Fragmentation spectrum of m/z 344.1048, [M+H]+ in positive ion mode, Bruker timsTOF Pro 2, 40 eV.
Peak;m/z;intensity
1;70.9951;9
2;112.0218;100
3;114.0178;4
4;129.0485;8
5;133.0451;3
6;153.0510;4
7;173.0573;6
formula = C15H16F3N3OS
smiles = Cc1nc(CNC(=O)NC(C)c2ccccc2C(F)(F)F)cs1
